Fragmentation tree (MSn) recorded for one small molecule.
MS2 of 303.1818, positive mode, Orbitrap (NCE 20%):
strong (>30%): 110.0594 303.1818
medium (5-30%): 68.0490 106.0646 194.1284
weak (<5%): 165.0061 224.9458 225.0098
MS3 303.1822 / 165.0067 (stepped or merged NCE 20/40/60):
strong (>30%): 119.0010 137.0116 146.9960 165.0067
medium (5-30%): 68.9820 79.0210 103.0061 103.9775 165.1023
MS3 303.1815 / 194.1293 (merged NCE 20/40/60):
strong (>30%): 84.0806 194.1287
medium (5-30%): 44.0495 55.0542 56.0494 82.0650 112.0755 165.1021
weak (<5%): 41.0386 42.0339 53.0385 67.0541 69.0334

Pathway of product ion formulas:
C16H23N4O2+, minus C6H7NO gives C10H16N3O+
PRECURSOR_TYPE:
[M+H]+
Which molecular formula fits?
C16H22N4O2
Molecule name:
3-(3-cyclopropyl-1,2,4-oxadiazol-5-yl)-1-[(3,5-dimethyl-1,2-oxazol-4-yl)methyl]piperidine
Enter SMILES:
C1(c2nc(C3CC3)no2)CCCN(Cc2c(C)noc2C)C1
